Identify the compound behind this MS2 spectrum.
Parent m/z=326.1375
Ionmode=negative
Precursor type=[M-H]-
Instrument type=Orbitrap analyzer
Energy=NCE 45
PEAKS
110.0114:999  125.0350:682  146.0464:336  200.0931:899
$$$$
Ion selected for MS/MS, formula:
C15H16N7O2-
What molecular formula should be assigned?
C15H17N7O2
Anyone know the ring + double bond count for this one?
11
Deduced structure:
COc1cnc(OC2CCN(c3ncnc4nc[nH]c34)CC2)nc1
